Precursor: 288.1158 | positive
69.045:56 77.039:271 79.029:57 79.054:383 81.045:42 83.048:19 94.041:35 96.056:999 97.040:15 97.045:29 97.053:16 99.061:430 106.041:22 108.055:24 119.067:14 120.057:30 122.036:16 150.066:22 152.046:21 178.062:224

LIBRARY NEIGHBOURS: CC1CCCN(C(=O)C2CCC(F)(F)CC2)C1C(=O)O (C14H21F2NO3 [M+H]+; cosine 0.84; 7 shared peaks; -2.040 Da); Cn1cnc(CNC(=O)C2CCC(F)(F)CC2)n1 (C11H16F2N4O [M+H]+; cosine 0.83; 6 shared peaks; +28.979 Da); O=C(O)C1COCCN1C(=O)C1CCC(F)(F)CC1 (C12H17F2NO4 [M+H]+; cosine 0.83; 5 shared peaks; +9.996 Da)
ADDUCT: [M+H]+
CANDIDATE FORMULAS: C7H21N5O3S2 (-0.2 ppm), C13H19FNO3P (-0.5 ppm), C12H15F2N3O3 (+1.3 ppm), C14H22ClNOS (-8.8 ppm); 29 CHNOPSFCl formulas within 10 ppm
FORMULA: C12H15F2N3O3
PRECURSOR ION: C12H16F2N3O3+
SMILES: O=C(O)Cn1ccc(NC(=O)C2CCC(F)(F)CC2)n1
INSTRUMENT: Bruker timsTOF Pro 2
COLLISION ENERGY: 60 eV
CCS: 168.5
